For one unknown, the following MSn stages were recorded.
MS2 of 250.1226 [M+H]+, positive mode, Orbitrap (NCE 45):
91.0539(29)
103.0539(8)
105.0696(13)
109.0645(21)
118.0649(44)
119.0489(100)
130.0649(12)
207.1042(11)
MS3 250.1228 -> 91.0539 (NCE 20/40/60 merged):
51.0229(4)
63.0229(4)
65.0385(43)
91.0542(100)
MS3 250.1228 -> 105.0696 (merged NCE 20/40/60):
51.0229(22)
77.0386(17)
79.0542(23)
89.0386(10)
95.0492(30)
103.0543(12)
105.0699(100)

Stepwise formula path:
C17H16NO+ -(C10H9NO)-> C7H7+
Molecular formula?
C17H15NO
Annotated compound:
3,5-bis(4-methylphenyl)isoxazole
Compound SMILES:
n1oc(-c2ccc(C)cc2)cc1-c1ccc(C)cc1
